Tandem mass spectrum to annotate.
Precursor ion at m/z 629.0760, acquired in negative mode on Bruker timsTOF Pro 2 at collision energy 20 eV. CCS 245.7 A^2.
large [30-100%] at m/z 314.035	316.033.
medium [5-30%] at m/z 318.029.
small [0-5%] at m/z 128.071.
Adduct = [2M-H]-
Neutral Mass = 315.0429
Precursor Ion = C28H29Cl4N2O6-
Fragments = 314.035 C14H14Cl2NO3-
Formula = C14H15Cl2NO3
Rdbe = 7
Smiles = Clc1cc(CC(=O)NC2(C(=O)O)CCCC2)ccc1Cl
Name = 1-[2-(3,4-dichlorophenyl)acetamido]cyclopentane-1-carboxylic acid
